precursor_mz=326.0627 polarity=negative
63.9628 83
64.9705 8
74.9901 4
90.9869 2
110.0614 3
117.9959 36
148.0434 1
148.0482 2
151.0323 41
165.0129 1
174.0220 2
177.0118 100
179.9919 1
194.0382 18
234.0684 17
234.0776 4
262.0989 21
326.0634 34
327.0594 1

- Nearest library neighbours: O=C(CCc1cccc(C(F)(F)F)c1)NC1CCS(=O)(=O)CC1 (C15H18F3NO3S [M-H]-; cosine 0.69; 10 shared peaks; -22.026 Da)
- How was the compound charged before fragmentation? [M-H]-
- Based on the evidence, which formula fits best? C15H18ClNO3S
- Structure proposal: O=C(NC1CCS(=O)(=O)CC1)C1CC1c1ccc(Cl)cc1
- MS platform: Bruker timsTOF Pro 2
- Energy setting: 40 eV
- CCS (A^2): 182.2
